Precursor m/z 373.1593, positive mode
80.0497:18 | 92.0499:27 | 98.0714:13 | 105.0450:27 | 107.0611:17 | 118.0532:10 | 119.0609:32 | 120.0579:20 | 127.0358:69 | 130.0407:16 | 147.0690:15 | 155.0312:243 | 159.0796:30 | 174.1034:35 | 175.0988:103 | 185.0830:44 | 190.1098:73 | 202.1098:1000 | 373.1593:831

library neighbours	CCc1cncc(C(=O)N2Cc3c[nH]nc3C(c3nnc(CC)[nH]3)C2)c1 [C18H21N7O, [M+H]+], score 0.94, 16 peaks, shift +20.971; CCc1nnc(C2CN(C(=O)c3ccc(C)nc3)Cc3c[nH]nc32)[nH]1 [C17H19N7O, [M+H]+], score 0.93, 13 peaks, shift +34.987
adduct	[M+H]+
formula	C18H18F2N6O
fragments	155.0312 C8H5F2O+; 127.0358 C7H5F2+
smiles	c1(F)cc(F)c(C)cc1C(=O)N1Cc2c[nH]nc2C(c2nnc(CC)[nH]2)C1
instrument	Bruker timsTOF Pro 2
collision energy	20/40/60 eV combined
ccs	184.2
